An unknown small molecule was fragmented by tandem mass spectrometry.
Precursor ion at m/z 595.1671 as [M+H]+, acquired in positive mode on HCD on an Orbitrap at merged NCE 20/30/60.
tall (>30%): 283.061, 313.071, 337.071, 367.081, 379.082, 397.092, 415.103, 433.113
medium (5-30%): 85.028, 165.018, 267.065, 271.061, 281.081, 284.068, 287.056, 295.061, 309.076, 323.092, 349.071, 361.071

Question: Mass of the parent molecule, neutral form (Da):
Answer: 594.1585
Question: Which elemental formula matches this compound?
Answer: C27H30O15
Question: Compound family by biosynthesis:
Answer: Shikimates and Phenylpropanoids / Flavonoids
Question: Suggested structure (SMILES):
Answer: O=c1cc(-c2ccc(O)cc2)oc2c(C3OC(CO)C(O)C(O)C3OC3OC(CO)C(O)C(O)C3O)c(O)cc(O)c12
Question: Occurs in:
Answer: Cannabis sativa, Trollius ledebouri, Adonis aleppica
